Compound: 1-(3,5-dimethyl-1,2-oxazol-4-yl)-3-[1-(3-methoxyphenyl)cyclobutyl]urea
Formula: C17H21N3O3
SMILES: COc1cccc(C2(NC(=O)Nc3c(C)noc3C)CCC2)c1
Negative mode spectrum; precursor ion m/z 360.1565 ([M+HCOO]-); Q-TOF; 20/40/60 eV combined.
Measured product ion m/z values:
> 30 %: 273.1244 [C15H17N2O3-]	314.1517 [C17H20N3O3-] | 5–30 %: 70.0306	111.0562 [C5H7N2O-]	112.0282	203.0826 [C11H11N2O2-]	245.0934 | ≤ 5 %: 299.1294
